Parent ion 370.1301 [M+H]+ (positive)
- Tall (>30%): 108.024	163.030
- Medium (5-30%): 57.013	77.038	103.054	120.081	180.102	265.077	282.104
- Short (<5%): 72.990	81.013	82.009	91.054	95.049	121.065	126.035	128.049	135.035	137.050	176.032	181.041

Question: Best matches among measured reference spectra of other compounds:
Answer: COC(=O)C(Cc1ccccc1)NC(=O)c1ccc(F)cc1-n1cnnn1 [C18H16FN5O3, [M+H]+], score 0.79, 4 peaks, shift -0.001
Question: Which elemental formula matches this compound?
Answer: C18H16FN5O3
Question: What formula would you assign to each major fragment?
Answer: 120.081 C8H10N+; 108.024 C6H3FN+; 103.054 C8H7+
Question: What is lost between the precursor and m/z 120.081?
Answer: C10H7FN4O3
Question: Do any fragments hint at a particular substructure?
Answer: 120.081 = phenylalanine immonium; 91.054 = benzyl/tropylium; 77.038 = phenyl
Question: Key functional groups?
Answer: ester; amide; methoxy; benzene ring; aryl fluoride
Question: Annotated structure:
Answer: Fc1ccc(-n2cnnn2)c(C(=O)NC(Cc2ccccc2)C(=O)OC)c1
Question: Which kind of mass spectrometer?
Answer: Orbitrap ID-X, MSn scans merged into one pseudo-MS2
Question: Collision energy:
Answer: merged NCE 20/30/40/60
